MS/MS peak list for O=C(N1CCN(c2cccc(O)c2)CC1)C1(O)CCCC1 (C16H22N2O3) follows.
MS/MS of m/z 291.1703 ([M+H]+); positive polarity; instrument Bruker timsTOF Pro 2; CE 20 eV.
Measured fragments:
mz: 85.0648, 95.0494, 137.1077, 177.1023, 179.1183, 205.0969, 245.1651, 273.1598, 291.1706
norm. int.: 68, 158, 37, 72, 999, 159, 84, 333, 586
